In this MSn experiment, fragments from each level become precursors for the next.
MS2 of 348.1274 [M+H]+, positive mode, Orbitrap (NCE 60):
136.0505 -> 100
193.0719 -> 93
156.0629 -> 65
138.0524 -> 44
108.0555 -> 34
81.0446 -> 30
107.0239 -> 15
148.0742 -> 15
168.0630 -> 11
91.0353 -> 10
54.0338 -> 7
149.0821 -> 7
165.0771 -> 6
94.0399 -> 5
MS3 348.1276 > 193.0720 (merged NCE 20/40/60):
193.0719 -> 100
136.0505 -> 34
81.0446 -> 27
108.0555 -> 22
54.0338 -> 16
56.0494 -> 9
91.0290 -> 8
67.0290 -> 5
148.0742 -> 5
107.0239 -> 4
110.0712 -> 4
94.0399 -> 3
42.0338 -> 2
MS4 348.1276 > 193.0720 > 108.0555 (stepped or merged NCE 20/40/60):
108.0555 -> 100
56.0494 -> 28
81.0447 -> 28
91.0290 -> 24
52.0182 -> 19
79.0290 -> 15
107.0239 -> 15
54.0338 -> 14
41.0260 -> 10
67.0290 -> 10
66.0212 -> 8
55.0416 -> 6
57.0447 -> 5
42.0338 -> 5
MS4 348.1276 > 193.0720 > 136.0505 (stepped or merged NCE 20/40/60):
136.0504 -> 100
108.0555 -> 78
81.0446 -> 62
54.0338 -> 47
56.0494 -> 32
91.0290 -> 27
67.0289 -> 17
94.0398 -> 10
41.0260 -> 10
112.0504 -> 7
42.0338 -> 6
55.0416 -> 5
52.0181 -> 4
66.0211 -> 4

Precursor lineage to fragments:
C13H17F3N5O3+ -(C5H8F3NO)-> C8H9N4O2+ -(C2H3NO)-> C6H6N3O+
1. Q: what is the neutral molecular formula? C13H16F3N5O3
2. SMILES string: Cn1c(=O)c2[nH]c(CN3CCC(O)(C(F)(F)F)C3)nc2n(C)c1=O
